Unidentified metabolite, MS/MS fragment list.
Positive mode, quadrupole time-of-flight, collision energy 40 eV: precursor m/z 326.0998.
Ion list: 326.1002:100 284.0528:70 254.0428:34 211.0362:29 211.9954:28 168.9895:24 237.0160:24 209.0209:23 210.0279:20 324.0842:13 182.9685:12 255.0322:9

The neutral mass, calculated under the [M+H]+ assumption, is 326.0998 - 1.0073 = 325.0925 Da.
Mass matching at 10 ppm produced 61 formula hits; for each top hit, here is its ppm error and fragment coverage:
C14H19N3O2S2 +2.0 ppm, 97%
C13H21ClFNO3S +3.2 ppm, 97%
C12H21FNO4PS +3.8 ppm, 97%
Result: C14H19N3O2S2 (+2.0 ppm, RDBE 7). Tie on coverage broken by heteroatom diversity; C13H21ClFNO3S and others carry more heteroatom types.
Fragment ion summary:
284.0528 C11H14N3O2S2+, loss of C3H6
254.0428 C10H12N3OS2+, loss of C4H8O
237.0160 C10H9N2OS2+, loss of C4H11NO
211.9954 C7H6N3OS2+, loss of C7H14O
211.0362 C9H11N2S2+, loss of C5H9NO2
209.0209 C9H9N2S2+, loss of C5H11NO2
168.9895 C6H5N2S2+, loss of C8H15NO2
With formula C14H19N3O2S2, the structure that explains the spectrum is CCC(CO)NC(=O)c1cc2sc(N3CCCC3)nc2s1.
